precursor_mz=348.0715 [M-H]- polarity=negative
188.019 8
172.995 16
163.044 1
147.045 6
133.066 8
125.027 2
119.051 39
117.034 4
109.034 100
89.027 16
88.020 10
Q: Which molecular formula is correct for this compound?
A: C17H16FNO4S
Q: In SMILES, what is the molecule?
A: CS(=O)(=O)c1ccc(NC(=O)C2COc3ccccc3C2)cc1F
Q: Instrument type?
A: Bruker timsTOF Pro 2
Q: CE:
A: 60 eV
Q: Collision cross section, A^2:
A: 182.9
